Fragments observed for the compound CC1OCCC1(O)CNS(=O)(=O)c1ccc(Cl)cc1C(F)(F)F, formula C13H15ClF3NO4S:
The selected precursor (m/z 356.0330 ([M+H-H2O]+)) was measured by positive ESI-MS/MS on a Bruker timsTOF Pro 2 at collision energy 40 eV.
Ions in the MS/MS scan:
tall, over 30%: [97.0661	178.9875	242.9508]
medium, 5 to 30%: [85.0643	175.9825	251.9694]
CCS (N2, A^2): 167.4
